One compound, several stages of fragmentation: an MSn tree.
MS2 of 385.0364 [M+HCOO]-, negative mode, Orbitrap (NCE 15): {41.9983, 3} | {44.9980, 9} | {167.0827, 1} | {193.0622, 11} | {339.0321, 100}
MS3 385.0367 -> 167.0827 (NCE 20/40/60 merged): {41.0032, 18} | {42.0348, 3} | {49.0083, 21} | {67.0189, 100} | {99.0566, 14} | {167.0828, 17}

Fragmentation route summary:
C16H15Cl2N2O5- -(C8H4Cl2O3)-> C8H11N2O2-
Best-fit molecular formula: C15H14Cl2N2O3. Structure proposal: O=C(NCCCNC(=O)c1cc(Cl)ccc1Cl)c1ccco1.
